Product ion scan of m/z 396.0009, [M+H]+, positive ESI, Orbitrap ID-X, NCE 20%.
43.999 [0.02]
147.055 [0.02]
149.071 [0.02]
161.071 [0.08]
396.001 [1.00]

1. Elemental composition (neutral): C15H14BrN3O3S
2. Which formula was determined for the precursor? C15H15BrN3O3S+
3. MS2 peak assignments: 161.071 C9H9N2O+
4. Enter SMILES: Cn1nccc1-c1ccc(CNS(=O)(=O)c2ccccc2Br)o1
